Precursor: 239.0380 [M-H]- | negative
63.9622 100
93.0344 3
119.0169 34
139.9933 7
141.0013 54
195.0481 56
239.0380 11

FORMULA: C11H12O4S
GROUPS: carboxylic acid; sulfone; benzene ring
SMILES: O=C(O)c1ccc(S(=O)(=O)C2CCC2)cc1
NAME: 4-(cyclobutanesulfonyl)benzoic acid
INSTRUMENT: Orbitrap ID-X, MSn scans merged into one pseudo-MS2
COLLISION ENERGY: merged NCE 20/30/40/60
